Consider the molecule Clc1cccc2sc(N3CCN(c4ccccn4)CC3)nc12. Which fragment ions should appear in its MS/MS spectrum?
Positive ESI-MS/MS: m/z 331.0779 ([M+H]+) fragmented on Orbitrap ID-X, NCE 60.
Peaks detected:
78.034 : 54 [C5H4N+], 94.065 : 58, 96.044 : 274, 105.045 : 31 [C6H5N2+], 119.060 : 53 [C7H7N2+], 121.076 : 999 [C7H9N2+], 132.068 : 87 [C8H8N2+], 142.971 : 63, 147.091 : 514 [C9H11N2+], 149.029 : 38, 151.018 : 23, 157.982 : 25, 169.982 : 145 [C7H5ClNS+], 183.998 : 217, 211.009 : 639 [C9H8ClN2S+], 237.025 : 23 [C11H10ClN2S+]
